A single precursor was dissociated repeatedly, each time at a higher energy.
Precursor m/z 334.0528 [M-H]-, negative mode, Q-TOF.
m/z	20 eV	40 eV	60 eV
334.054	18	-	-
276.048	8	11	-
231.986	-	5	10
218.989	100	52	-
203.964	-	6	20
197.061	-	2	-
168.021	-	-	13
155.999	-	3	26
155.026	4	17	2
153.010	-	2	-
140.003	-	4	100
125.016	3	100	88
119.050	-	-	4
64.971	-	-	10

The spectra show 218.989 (C8H8ClO3S-) as the strongest signal at low energy, with 140.003 (C2H6NO4S-) taking its place at high energy.
FRAGMENTS: 276.048 C11H15ClNO3S-; 218.989 C8H8ClO3S-; 203.964 C7H5ClO3S-; 155.026 C8H8ClO-; 140.003 C2H6NO4S-; 125.016 C7H6Cl-; 64.971 HO2S-
FORMULA: C13H18ClNO5S
SMILES: c1(S(=O)(=O)N(CCC)CC(=O)O)cc(Cl)c(OC)cc1C
